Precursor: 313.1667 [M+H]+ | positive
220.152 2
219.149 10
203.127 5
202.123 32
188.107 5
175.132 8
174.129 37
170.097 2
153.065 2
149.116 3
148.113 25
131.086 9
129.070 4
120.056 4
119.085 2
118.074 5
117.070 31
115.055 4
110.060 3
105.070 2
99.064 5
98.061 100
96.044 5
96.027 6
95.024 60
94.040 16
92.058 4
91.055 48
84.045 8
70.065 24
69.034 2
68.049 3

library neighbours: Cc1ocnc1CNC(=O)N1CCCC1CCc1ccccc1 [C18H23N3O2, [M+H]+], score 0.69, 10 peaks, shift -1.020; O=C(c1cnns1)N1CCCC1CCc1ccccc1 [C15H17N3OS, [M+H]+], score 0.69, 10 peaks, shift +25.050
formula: C17H20N4O2
fragments: 202.123 C13H16NO+; 174.129 C12H16N+; 148.113 C10H14N+; 117.070 C9H9+; 98.061 C5H8NO+; 95.024 C4H3N2O+; 91.055 C7H7+; 70.065 C4H8N+
smiles: O=C(NC1CCN(CCCc2ccccc2)C1=O)c1cc[nH]n1
instrument: Bruker timsTOF Pro 2
collision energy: 40 eV
ccs: 168.7
